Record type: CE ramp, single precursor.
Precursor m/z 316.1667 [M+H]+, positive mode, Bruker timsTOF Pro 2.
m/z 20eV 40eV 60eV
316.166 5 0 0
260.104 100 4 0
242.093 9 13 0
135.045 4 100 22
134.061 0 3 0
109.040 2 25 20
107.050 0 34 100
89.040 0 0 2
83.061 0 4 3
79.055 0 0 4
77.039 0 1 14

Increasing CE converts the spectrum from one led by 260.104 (C13H14N3O3+) to one led by 107.050 (C7H7O+).
{"fragments": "260.104 C13H14N3O3+; 242.093 C13H12N3O2+; 135.045 C8H7O2+; 109.040 C5H5N2O+; 107.050 C7H7O+; 77.039 C6H5+", "formula": "C17H21N3O3", "smiles": "Cc1nn(C(C)(C)C)cc1C(=O)NCc1ccc(C(=O)O)cc1"}
